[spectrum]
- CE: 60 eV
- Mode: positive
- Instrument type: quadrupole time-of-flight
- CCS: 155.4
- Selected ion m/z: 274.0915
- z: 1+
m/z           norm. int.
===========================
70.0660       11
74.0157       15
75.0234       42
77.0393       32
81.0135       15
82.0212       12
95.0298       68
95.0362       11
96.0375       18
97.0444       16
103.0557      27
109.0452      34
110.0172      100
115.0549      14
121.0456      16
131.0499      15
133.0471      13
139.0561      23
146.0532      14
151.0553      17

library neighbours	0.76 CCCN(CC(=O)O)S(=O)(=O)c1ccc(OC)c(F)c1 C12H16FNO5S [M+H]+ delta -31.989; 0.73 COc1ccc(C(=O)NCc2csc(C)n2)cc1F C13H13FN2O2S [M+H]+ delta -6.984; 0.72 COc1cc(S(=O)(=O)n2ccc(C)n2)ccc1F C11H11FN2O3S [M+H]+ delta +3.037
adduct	[M+H]+
formula	C12H16FNO3S
diagnostic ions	109.0452 = fluorobenzyl
groups	methoxy; sulfonamide; benzene ring; aryl fluoride
smiles	C=C(C)CN(C)S(=O)(=O)c1ccc(F)c(OC)c1
